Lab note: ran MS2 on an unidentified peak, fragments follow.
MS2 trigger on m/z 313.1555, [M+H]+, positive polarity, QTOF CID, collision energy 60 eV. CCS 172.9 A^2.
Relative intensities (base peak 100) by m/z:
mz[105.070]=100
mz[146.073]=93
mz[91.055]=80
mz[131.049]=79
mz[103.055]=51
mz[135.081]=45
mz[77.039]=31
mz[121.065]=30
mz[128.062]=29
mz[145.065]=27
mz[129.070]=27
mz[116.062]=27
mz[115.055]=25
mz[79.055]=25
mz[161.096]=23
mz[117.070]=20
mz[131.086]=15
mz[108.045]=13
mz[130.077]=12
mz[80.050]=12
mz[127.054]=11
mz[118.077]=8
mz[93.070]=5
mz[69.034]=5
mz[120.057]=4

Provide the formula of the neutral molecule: C18H20N2O3. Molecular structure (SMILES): c12ccc(OC)cc1CCCN(C(=O)c1ncoc1C1CC1)C2. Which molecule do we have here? 2-(5-cyclopropyl-1,3-oxazole-4-carbonyl)-7-methoxy-2,3,4,5-tetrahydro-1H-2-benzazepine.
